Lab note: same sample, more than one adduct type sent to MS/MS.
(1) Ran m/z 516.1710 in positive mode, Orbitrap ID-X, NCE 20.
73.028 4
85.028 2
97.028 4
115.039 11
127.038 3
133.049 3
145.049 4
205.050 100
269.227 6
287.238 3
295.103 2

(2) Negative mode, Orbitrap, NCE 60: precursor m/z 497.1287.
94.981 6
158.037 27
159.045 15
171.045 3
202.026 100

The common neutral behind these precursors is 498.1372 from 516.1710 as [M+NH4]+; 498.1360 from 497.1287 as [M-H]-.
{"formula": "C22H26O13", "fragments": "from the [M+NH4]+ precursor, 205.050 C11H9O4+; 145.049 C6H9O4+; 115.039 C5H7O3+; 97.028 C5H5O2+; 73.028 C3H5O2+", "class": "Carbohydrates and carbohydrate conjugates", "smiles": "O=C(O)c1cc(OC2OC(COC3OCC(O)C(O)C3O)C(O)C(O)C2O)c2ccccc2c1O"}
